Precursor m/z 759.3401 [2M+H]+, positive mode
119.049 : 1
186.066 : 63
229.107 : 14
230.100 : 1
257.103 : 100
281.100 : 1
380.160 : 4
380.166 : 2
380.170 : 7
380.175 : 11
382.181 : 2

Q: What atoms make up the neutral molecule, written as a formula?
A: C20H21N5O3
Q: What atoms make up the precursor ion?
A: C40H43N10O6+
Q: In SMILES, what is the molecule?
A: COc1cccc(NC(=O)CN(C)C(=O)c2ccc(Cn3cncn3)cc2)c1
Q: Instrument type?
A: Bruker timsTOF Pro 2
Q: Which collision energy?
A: stepped 20/40/60 eV
Q: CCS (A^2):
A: 260.9
